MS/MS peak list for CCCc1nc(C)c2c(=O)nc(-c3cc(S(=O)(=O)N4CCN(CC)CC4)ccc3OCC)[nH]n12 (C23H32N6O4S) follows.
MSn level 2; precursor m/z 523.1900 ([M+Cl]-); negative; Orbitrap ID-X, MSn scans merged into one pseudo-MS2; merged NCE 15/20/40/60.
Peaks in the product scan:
132.032 | 3;
164.022 | 4;
282.111 | 100;
285.098 | 39;
286.106 | 4;
310.142 | 5;
459.181 | 4;
487.212 | 42 [C23H31N6O4S-]
